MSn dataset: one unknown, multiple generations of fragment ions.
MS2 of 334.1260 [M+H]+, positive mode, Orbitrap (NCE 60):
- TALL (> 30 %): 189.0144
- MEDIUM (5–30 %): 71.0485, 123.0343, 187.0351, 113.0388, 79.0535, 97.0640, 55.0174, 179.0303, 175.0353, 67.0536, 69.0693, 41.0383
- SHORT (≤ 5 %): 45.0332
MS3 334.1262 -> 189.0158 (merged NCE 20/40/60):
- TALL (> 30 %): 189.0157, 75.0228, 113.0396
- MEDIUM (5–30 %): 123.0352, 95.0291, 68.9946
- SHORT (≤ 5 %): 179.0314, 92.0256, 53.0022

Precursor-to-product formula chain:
C15H19F3NO4+ -(C7H15NO2)-> C8H4F3O2+
formula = C15H18F3NO4
smiles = COCC(NC(=O)c1ccc(OC(F)(F)F)cc1)C1CCCO1
name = N-[2-methoxy-1-(oxolan-2-yl)ethyl]-4-(trifluoromethoxy)benzamide
